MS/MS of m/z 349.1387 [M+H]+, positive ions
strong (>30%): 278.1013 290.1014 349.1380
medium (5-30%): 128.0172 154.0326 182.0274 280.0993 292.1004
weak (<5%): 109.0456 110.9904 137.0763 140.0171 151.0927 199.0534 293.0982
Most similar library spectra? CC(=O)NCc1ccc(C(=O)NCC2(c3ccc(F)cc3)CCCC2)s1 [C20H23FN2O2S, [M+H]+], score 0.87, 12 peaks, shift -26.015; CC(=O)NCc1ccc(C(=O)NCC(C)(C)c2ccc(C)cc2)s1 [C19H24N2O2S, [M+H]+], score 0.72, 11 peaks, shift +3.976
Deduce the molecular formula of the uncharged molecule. C18H21FN2O2S
Key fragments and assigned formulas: 290.1014 C16H17FNOS+, 278.1013 C15H17FNOS+, 182.0274 C8H8NO2S+, 154.0326 C7H8NOS+, 151.0927 C10H12F+
Ring/double-bond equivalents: 9
Library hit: 5-(acetamidomethyl)-N-[2-(4-fluorophenyl)-2-methylpropyl]thiophene-2-carboxamide
Annotation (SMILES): c1(CNC(C)=O)ccc(C(=O)NCC(C)(C)c2ccc(F)cc2)s1
Instrument: Bruker timsTOF Pro 2
Energy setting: 20 eV
Collision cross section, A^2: 182.2
